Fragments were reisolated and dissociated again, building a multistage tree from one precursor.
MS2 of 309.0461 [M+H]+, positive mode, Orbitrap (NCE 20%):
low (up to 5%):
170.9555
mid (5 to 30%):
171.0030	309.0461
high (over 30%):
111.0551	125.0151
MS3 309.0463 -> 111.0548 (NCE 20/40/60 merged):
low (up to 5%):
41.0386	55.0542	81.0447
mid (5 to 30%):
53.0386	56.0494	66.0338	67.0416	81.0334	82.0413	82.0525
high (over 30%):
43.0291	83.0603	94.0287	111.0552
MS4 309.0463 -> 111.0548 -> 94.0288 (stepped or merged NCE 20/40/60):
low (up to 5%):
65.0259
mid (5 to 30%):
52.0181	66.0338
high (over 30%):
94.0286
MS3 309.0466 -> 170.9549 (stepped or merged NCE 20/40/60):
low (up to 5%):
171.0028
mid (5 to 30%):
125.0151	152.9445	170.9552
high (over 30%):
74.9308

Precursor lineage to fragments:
C14H14ClN2O2S+ -(C9H7ClOS)-> C5H7N2O+ -(H3N)-> C5H4NO+
Question: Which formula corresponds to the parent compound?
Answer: C14H13ClN2O2S
Question: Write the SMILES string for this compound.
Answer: c1cccc(CSCC(=O)NN=Cc2ccco2)c1Cl
